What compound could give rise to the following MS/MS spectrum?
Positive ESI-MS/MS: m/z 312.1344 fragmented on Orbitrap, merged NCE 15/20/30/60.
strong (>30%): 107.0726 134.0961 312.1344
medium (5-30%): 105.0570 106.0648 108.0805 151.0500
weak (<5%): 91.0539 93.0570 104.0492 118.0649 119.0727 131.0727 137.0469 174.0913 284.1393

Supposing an [M+H]+ ion, M works out to 312.1344 - 1.0073 = 311.1271 Da.
5 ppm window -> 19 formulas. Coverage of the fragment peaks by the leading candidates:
C17H17N3O3 +0.4 ppm, 100%
C12H18ClN7O +3.2 ppm, 99%
C14H18FN3O4 -3.2 ppm, 100%
C11H18N7O2P +3.7 ppm, 99%
C15H22NO4P -4.9 ppm, 94%
Tie-break: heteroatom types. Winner C17H17N3O3 (+0.4 ppm, RDBE 11); runner-up C14H18FN3O4 needs more element kinds.
Annotated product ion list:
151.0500 C7H7N2O2+, loss of C10H11NO
134.0961 C9H12N+, loss of C8H6N2O3
107.0726 C7H9N+, loss of C10H9N2O3
106.0648 C7H8N+, loss of C10H10N2O3
105.0570 C7H7N+, loss of C10H11N2O3
Output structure Cc1cccc(NC2CCN(c3cccc([N+](=O)[O-])c3)C2=O)c1, formula C17H17N3O3.
